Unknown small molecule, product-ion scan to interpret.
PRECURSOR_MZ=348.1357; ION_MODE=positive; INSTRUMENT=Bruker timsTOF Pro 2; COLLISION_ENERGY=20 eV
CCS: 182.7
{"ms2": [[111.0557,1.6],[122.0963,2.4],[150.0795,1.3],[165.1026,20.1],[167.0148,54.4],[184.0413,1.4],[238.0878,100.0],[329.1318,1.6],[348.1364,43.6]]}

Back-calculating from [M+H]+, 348.1357 - 1.0073 yields a neutral mass of 347.1284 Da.
Elemental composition C17H18FN3O4 (+0.8 ppm, RDBE 10), picked from 74 formulas within 10 ppm.
Observed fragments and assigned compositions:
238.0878 C12H13FNO3+, loss of C5H6N2O
167.0148 C8H4FO3+, loss of C9H15N3O
165.1026 C9H13N2O+, loss of C8H6FNO3
Assigned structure CC(C)C(NC(=O)c1ccc(C(=O)O)cc1F)c1nc(C2CC2)no1; molecular formula C17H18FN3O4.
